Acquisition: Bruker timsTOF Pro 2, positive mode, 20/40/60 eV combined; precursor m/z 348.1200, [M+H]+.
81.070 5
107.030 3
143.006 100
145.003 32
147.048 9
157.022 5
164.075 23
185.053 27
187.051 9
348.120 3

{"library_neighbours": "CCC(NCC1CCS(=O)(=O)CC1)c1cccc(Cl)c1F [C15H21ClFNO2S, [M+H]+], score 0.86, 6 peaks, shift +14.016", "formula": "C16H23ClFNO2S", "groups": "sulfone, secondary amine, benzene ring, aryl fluoride, aryl chloride", "smiles": "CC(C)C(NCC1CCS(=O)(=O)CC1)c1ccc(Cl)cc1F"}
